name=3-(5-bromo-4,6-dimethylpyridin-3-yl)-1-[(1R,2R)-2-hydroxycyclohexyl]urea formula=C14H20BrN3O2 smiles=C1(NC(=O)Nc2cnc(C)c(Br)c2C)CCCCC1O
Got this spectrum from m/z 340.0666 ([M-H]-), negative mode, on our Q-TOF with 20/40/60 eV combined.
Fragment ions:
m_z = [78.9197, 140.0711, 198.9876, 340.0666]
relInt = [0.62, 0.25, 1.00, 0.09]
ann = ["Br-", "C7H10NO2-", "C7H8BrN2-", "C14H19BrN3O2-"]
Ion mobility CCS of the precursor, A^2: 175.2
